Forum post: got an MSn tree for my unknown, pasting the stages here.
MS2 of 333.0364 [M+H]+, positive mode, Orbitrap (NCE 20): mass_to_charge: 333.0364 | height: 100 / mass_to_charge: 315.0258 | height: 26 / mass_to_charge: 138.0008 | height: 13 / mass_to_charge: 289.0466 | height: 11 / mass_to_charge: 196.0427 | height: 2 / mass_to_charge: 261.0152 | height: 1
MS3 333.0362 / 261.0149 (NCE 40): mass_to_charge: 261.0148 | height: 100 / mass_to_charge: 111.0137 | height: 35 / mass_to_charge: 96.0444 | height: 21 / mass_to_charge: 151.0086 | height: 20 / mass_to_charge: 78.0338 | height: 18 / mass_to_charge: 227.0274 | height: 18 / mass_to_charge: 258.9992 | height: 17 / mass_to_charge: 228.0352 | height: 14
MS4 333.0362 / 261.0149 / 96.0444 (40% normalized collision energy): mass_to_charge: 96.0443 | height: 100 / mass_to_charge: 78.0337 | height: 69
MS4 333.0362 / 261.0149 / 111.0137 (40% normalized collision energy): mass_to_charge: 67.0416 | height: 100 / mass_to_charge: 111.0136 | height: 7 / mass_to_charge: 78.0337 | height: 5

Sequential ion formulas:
C15H13N2O3S2+, minus C3H4O2 gives C12H9N2OS2+, minus C7H3NS2 gives C5H6NO+
C15H13N2O3S2+, minus C3H4O2 gives C12H9N2OS2+, minus C7H4NOS gives C5H5NS+
Empirical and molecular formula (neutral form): C15H12N2O3S2
Molecular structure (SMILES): c1(Sc2nc3ccc(OCC)cc3s2)ncccc1C(=O)O
